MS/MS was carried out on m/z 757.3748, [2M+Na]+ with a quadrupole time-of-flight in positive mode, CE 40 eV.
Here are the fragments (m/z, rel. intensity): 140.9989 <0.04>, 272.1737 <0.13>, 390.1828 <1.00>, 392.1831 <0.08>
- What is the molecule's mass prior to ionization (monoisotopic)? 367.1930
- Label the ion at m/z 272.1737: C14H23N3NaO+
- What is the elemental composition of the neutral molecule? C18H29N3O3S
- Tentative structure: Cc1cc(NC(=O)CCCC2CCCCC2)n(C2CCS(=O)(=O)C2)n1
